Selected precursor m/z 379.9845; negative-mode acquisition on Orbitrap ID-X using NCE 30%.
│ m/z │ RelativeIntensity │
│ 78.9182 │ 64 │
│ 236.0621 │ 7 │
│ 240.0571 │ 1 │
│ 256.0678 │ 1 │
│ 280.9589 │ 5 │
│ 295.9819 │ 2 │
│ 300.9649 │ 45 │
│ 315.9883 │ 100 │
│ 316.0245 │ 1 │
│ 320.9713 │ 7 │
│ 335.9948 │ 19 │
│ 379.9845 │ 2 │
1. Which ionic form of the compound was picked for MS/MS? [M-H]-
2. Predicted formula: C15H10BrF2N3O2
3. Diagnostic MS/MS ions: 78.9182 = bromide
4. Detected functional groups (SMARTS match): carboxylic acid; aniline nitrogen; benzene ring; imidazole; aryl fluoride; aryl bromide
5. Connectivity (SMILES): Cn1cnc2c(F)c(Nc3ccc(Br)cc3F)c(C(=O)O)cc21
